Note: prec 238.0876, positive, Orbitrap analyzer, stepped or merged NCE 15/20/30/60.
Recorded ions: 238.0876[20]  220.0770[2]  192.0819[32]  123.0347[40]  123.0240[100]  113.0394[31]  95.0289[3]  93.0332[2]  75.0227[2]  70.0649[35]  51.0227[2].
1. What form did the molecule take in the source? [M+H]+
2. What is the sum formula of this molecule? C12H12FNO3
3. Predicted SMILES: O=C(O)C1CCCN1C(=O)c1ccc(F)cc1
